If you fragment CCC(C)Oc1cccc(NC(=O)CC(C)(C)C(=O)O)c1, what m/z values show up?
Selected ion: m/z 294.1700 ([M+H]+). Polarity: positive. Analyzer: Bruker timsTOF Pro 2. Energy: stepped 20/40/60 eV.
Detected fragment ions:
strong (over 30%): 93.0337 [C6H5O+], 108.0448 [C6H6NO+], 110.0602 [C6H8NO+], 136.0400 [C7H6NO2+], 150.0915 [C9H12NO+], 192.1025 [C11H14NO2+], 276.1601 [C16H22NO3+]
medium (5 to 30%): 65.0383 [C5H5+], 80.0495 [C5H6N+], 81.0338 [C5H5O+], 101.0601 [C5H9O2+], 166.1232 [C10H16NO+], 206.1541 [C13H20NO+], 220.0973 [C12H14NO3+], 248.1645 [C15H22NO2+]
weak (up to 5%): 294.1672
CCS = 177.4
